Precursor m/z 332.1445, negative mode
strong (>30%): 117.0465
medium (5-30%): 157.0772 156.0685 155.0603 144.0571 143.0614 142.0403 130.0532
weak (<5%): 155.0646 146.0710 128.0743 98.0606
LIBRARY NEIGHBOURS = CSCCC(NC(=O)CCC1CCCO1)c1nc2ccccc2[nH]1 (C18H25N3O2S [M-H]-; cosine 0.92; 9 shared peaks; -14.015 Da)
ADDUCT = [M-H]-
CANDIDATE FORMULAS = C15H17F2N7 (+1.3 ppm), C17H23N3O2S (+2.0 ppm), C16H28ClNO2S (-3.5 ppm), C11H25F2N3O4S (-4.8 ppm), C18H24NO3P (+7.2 ppm); 46 CHNOPSFCl formulas within 10 ppm
FORMULA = C17H23N3O2S
SMILES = CSCCC(NC(=O)C1CCOCC1)c1nc2ccccc2[nH]1
INSTRUMENT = Bruker timsTOF Pro 2
COLLISION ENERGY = 60 eV
CCS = 186.8
